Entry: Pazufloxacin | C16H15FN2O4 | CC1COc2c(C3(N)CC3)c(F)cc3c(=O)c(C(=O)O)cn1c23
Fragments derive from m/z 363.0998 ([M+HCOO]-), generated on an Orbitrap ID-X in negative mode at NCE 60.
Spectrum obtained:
strong (>30%): 44.9977 [CHO2-]
medium (5-30%): 203.0255 178.0304
